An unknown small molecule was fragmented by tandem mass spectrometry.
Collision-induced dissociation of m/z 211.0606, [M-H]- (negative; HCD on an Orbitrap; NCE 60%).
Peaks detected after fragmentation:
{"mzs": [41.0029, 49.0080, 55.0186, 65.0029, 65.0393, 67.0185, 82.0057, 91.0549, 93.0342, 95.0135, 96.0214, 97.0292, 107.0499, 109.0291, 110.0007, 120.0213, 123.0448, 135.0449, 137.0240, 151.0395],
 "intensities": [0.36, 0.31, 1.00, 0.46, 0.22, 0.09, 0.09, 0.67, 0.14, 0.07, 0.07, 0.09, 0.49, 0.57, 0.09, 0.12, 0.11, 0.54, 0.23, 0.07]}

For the [M-H]- case the neutral comes to 211.0606 + 1.0073 = 212.0679 Da.
My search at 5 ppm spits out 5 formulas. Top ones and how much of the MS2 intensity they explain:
C5H13ClN4O3 +1.2 ppm, 33%
C8H14F2O2S -1.8 ppm, 40%
C10H12O5 -2.8 ppm, 100%
C11H13FOS +3.6 ppm, 65%
m/z 109.0291: C6H5O2- (C10H12O5); unassigned (C11H13FOS).
Selected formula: C10H12O5 (error -2.8 ppm, RDBE 5).
Fragments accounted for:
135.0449 C8H7O2-, loss of C2H4O3
109.0291 C6H5O2-, loss of C4H6O3
107.0499 C7H7O-, loss of C3H4O4
91.0549 C7H7-, loss of C3H4O5
65.0029 C4HO-, loss of C6H10O4
55.0186 C3H3O-, loss of C7H8O4
41.0029 C2HO-, loss of C8H10O4
Portions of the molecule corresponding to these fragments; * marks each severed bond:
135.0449 *CC(C)c1cc(*)cc(=O)o1
To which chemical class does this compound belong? Organoheterocyclic compounds > Pyrans > Pyranones and derivatives
Record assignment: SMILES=COc1cc(C(C)CC(=O)O)oc(=O)c1; formula=C10H12O5
